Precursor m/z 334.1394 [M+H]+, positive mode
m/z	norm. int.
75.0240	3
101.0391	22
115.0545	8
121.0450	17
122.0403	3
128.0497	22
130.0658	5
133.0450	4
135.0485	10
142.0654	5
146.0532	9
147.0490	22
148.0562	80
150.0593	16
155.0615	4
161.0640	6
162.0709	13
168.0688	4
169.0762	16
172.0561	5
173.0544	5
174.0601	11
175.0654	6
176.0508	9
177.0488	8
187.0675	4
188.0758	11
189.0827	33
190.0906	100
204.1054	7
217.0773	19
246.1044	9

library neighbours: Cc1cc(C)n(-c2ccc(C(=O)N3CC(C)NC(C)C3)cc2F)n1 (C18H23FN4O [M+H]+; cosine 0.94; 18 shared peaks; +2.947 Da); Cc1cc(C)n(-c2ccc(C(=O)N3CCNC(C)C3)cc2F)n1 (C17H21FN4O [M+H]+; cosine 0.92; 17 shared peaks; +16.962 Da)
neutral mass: 333.1311
formula: C17H20FN3OS
smiles: n1c(C)cc(C)n1-c1ccc(C(=O)N2CCCSCC2)cc1F
instrument: Bruker timsTOF Pro 2
collision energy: 60 eV
ccs: 184.8
